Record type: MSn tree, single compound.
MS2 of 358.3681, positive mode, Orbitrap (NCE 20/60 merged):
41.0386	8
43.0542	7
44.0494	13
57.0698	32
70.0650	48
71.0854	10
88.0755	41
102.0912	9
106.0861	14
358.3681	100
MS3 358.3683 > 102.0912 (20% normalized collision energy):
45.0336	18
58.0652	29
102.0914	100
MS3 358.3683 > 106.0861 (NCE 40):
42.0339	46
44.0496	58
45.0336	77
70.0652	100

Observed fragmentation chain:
C22H48NO2+ -(C17H36O)-> C5H12NO+
C22H48NO2+ -(C18H36)-> C4H12NO2+
Adduct: [M+H]+. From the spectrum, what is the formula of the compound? C22H47NO2. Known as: Stearyldiethanolamine. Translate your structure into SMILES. CCCCCCCCCCCCCCCCCCN(CCO)CCO.
